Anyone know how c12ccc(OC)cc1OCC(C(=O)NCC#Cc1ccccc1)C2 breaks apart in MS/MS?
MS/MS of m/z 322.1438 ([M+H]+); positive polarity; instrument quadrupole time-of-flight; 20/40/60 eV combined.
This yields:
{115.054, 29}(C9H7+)  {133.065, 97}(C9H9O+)
{135.081, 30}(C9H11O+)  {137.060, 66}(C8H9O2+)
{163.076, 88}(C10H11O2+)  {186.092, 21}(C12H12NO+)
{191.071, 21}(C11H11O3+)  {322.145, 100}(C20H20NO3+)
Collision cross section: 179.8
